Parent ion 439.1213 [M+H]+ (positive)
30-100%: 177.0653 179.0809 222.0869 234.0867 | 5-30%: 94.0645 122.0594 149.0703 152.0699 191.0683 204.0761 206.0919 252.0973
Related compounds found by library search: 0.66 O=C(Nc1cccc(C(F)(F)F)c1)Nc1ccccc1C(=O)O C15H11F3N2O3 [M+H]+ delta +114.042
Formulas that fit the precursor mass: C19H25F3O4S2 (-1.4 ppm), C19H17F3N4O5 (-2.5 ppm), C19H22F4O5S (+3.7 ppm), C15H27ClF3N2O3PS (+4.5 ppm); 146 CHNOPSFCl formulas within 5 ppm
Assigned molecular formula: C19H17F3N4O5
Peak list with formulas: 234.0867 C11H12N3O3+; 222.0869 C10H12N3O3+; 206.0919 C10H12N3O2+; 152.0699 C8H10NO2+; 122.0594 C7H8NO+
Which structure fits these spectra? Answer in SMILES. COc1c(C)cnc2c1c(=O)n(CC(=O)Nc1ccc(OC(F)(F)F)cc1)c(=O)n2C
Instrument: Orbitrap ID-X
Energy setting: NCE 60
